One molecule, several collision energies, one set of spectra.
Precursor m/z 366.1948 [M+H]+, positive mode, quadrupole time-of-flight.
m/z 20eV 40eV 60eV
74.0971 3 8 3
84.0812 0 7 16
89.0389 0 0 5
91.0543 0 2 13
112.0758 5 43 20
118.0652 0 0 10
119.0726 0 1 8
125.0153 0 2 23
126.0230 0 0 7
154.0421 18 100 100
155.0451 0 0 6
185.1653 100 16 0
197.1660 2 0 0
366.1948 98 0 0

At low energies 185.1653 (C10H21N2O+) dominates the spectrum; 154.0421 (C8H9ClN+) does so at high energies.
Q: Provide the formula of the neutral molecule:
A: C19H28ClN3O2
Q: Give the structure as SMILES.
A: Cc1cc(Cl)ccc1NCC(=O)N1CCC(C(=O)N(C)C(C)C)CC1
